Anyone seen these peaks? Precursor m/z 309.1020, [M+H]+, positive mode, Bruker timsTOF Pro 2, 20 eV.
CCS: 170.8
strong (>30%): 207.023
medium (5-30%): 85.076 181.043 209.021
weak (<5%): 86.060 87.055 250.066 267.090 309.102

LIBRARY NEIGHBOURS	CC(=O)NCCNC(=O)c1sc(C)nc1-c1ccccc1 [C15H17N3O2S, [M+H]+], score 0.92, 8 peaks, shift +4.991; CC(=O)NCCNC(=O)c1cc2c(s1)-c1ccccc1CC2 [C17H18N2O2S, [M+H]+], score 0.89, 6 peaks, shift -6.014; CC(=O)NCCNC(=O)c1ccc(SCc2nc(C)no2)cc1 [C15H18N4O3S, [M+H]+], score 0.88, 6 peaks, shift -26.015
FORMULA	C13H16N4O3S
FRAGMENTS	250.066 C11H12N3O2S+; 207.023 C9H7N2O2S+; 181.043 C8H9N2OS+; 85.076 C4H9N2+
NAME	N-[2-({3,5-dimethyl-4-oxo-3H,4H-thieno[2,3-d]pyrimidin-6-yl}formamido)ethyl]acetamide
SMILES	CC(=O)NCCNC(=O)c1sc2ncn(C)c(=O)c2c1C
